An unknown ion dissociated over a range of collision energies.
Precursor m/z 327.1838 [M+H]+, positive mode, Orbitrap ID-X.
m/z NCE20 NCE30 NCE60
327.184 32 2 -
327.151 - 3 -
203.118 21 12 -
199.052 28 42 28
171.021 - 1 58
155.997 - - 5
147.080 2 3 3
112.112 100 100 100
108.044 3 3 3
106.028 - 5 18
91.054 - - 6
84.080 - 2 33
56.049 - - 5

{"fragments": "203.118 C12H15N2O+; 199.052 C10H12ClO2+; 171.021 C8H8ClO2+; 112.112 C7H14N+; 84.080 C5H10N+", "formula": "C17H27ClN2O2", "smiles": "CCOc1cc(CNCC2CCCN2CC)cc(Cl)c1OC"}
